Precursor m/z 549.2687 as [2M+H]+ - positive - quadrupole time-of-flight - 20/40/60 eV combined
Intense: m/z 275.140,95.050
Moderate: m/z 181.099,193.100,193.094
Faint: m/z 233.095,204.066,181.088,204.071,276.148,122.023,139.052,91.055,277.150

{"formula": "C15H18N2O3", "smiles": "Cc1ccc(CN(C(=O)c2ccc(O)nc2)C(C)C)o1"}
